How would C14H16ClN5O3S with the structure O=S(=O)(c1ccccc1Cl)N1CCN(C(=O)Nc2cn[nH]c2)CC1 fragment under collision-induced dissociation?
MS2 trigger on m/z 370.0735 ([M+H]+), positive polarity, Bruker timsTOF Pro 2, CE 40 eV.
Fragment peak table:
[68.0503, 23] [85.0764, 100] [86.0841, 18] [110.0354, 58] [112.0053, 20] [139.0068, 18] [174.9615, 54] [273.0298, 3]
